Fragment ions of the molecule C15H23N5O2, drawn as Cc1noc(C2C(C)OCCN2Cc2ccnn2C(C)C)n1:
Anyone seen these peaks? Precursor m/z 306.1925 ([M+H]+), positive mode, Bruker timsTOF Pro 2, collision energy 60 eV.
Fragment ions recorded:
strong (>30%): 81.045 [C4H5N2+] 84.045 [C4H6NO+] 99.068
medium (5-30%): 69.045 [C3H5N2+] 98.060 [C5H8NO+] 109.076 [C6H9N2+] 112.076 [C6H10NO+]
weak (<5%): 70.066 [C4H8N+] 82.065 [C5H8N+] 83.061 [C4H7N2+] 95.060 [C5H7N2+] 119.060 [C7H7N2+]
Collision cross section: 167.3
